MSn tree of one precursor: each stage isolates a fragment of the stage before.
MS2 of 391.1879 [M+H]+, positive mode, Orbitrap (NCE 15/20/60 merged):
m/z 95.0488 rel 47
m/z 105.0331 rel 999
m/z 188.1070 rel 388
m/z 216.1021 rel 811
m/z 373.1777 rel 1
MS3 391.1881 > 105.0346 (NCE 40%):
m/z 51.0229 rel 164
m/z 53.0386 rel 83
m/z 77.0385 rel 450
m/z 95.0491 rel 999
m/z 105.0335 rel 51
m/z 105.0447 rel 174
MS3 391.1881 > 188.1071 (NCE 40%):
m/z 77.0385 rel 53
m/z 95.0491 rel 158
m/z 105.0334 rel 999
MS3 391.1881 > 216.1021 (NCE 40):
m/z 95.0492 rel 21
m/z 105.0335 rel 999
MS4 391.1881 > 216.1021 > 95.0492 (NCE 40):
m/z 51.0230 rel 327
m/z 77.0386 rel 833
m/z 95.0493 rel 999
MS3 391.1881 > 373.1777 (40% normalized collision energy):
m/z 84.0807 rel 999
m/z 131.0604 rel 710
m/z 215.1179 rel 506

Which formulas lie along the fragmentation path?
C21H23N6O2+ -(C9H9N5O)-> C12H14NO+
C21H23N6O2+ -(C8H9N5)-> C13H14NO2+ -(C7H7NO)-> C6H7O+
C21H23N6O2+ -(H2O)-> C21H21N6O+
FORMULA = C21H22N6O2
SMILES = O=C(NCc1nnnn1-c1ccccc1)C1CCCCN1C(=O)c1ccccc1
